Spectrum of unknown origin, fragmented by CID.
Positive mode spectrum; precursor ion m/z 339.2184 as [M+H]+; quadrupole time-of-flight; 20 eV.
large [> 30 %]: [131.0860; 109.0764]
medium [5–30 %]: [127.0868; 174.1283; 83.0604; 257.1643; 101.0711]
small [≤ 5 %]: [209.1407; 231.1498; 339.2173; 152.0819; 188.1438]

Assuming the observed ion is [M+H]+, M is 339.2184 - 1.0073 = 338.2111 Da.
Against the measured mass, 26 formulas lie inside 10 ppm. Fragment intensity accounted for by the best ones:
C20H26N4O +1.4 ppm, 97%
C17H27FN4O2 -2.0 ppm, 97%
C17H30N4OS -8.6 ppm, 97%
Parsimony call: C20H26N4O (+1.4 ppm, RDBE 10) beats C17H27FN4O2, which covers the fragments equally but needs more heteroatom kinds.
Fragments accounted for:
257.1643 C16H21N2O+, loss of C4H6N2
174.1283 C12H16N+, loss of C8H11N3O
131.0860 C10H11+, loss of C10H16N4O
127.0868 C6H11N2O+, loss of C14H16N2
109.0764 C6H9N2+, loss of C14H18N2O
101.0711 C4H9N2O+, loss of C16H18N2
83.0604 C4H7N2+, loss of C16H20N2O
Spectrum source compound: CC(NC(=O)N(C1CC1)C1CCCc2ccccc21)c1cnn(C)c1, C20H26N4O.
